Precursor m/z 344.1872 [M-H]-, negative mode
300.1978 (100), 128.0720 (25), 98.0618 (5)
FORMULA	C20H27NO4
NEUTRAL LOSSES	CO2 (carbon dioxide) to 300.1978
RDBE	8
SMILES	CC1(C)CCc2ccccc2C(NC(=O)C2(C(=O)O)CCOCC2)C1
NAME	4-({7,7-dimethyl-6,7,8,9-tetrahydro-5H-benzo[7]annulen-5-yl}carbamoyl)oxane-4-carboxylic acid
INSTRUMENT	Bruker timsTOF Pro 2
COLLISION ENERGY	stepped 20/40/60 eV
CCS	190.1
